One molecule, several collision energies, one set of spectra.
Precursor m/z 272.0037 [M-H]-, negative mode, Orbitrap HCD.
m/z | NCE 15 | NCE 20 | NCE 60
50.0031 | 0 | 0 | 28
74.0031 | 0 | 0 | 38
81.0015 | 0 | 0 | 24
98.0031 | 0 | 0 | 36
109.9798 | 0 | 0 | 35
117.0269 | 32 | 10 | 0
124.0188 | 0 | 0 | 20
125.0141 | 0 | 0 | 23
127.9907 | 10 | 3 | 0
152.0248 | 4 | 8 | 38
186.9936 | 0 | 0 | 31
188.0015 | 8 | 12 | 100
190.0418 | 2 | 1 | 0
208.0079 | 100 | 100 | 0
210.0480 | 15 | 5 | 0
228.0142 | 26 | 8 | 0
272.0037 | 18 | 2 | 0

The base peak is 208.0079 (C9H4ClFN3-) when the collision energy is low and 188.0015 (C9H3ClN3-) when it is high.
Q: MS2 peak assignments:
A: 228.0142 C9H5ClF2N3-; 208.0079 C9H4ClFN3-; 188.0015 C9H3ClN3-; 186.9936 C9H2ClN3-; 117.0269 C4H3F2N2-; 109.9798 C5HClN-; 74.0031 C5N-
Q: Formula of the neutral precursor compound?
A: C10H6ClF2N3O2
Q: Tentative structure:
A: O=C(O)c1cnn(-c2ncccc2Cl)c1C(F)F
